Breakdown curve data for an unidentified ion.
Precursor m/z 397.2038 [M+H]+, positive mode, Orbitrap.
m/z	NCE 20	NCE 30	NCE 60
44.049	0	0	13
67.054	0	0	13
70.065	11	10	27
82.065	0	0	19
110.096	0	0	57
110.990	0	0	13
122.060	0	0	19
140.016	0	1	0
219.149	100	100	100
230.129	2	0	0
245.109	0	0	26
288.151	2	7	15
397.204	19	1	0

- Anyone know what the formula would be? C22H25FN4O2
- Resolved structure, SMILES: Cc1nc2cc(F)ccc2c(=O)n1CC1CCN(Cc2cc(C3CC3)on2)CC1
